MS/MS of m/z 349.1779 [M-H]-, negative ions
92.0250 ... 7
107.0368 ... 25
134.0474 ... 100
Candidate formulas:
C19H30N2S2 (+0.4 ppm), C19H22N6O (-1.0 ppm), C13H27ClF4N4 (-2.5 ppm), C16H23FN6O2 (-4.2 ppm), C23H26O3 (-8.6 ppm); 41 CHNOPSFCl formulas within 10 ppm
What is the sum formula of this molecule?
C19H22N6O
What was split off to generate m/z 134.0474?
C14H17NO
Are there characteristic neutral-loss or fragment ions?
134.0474 = deprotonated adenine
Substructure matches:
amide, benzene ring, imidazole, pyrimidine
Assigned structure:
CC(C(=O)Nc1ccc2c(c1)CCCCC2)n1cnc2c(N)ncnc21
Instrument:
Bruker timsTOF Pro 2
Energy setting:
60 eV
CCS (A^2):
207.4
